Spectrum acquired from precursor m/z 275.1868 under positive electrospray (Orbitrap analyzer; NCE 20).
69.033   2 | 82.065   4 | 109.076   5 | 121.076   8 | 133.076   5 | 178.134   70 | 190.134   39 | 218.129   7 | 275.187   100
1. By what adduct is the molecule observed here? [M+H]+
2. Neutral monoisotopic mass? 274.1794
3. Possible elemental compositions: C15H22N4O (+0.6 ppm), C15H30S2 (+2.3 ppm), C12H23FN4O2 (-3.6 ppm)
4. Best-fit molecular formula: C15H22N4O
5. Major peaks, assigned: 190.134 C11H16N3+; 178.134 C10H16N3+; 121.076 C7H9N2+
6. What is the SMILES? C(=O)(NCc1cccnc1N1CCN(C)CC1)C1CC1
